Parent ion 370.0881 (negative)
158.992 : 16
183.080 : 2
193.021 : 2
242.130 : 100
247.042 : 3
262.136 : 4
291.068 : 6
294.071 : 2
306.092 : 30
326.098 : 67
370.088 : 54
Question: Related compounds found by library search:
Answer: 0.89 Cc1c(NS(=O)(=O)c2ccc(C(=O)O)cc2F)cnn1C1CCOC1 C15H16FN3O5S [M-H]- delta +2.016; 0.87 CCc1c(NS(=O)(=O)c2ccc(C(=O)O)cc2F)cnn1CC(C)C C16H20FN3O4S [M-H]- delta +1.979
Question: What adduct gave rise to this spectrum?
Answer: [M-H]-
Question: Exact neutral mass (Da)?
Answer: 371.0951
Question: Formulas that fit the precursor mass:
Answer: C15H18FN3O5S (+0.7 ppm), C12H19F2N3O6S (-2.4 ppm), C8H21ClF2N5O5P (+4.5 ppm), C14H21F3NO3PS (+5.9 ppm), C14H10F5N7 (+9.7 ppm); 126 CHNOPSFCl formulas within 10 ppm
Question: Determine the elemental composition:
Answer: C15H18FN3O5S
Question: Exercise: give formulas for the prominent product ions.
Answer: 326.098 C14H17FN3O3S-; 306.092 C14H16N3O3S-; 158.992 C6H4FO2S-
Question: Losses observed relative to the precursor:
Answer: CO2 (carbon dioxide) to 326.098
Question: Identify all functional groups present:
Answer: carboxylic acid; methoxy; sulfonamide; benzene ring; pyrazole; aryl fluoride
Question: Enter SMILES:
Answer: c1(S(=O)(=O)Nc2c(C)nn(CCOC)c2C)ccc(C(=O)O)cc1F
Question: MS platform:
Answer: Bruker timsTOF Pro 2
Question: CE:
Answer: 20 eV
Question: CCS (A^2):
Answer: 177.1
